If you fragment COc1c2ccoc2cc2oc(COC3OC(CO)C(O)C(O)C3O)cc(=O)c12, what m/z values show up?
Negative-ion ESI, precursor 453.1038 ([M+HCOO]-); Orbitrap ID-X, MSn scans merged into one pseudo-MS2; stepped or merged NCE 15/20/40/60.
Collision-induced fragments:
44.9980	100% CHO2-
55.0187	4% C3H3O-
59.0136	3% C2H3O2-
71.0137	10% C3H3O2-
73.0294	4% C3H5O2-
85.0293	5% C4H5O2-
101.0243	9% C4H5O3-
113.0244	7% C5H5O3-
159.0298	2% C6H7O5-
161.0455	16% C6H9O5-
175.0033	2%
201.0187	8% C11H5O4-
229.0132	5% C12H5O5-
245.0444	19% C13H9O5-
407.0960	30% C19H19O10-
453.1011	15%
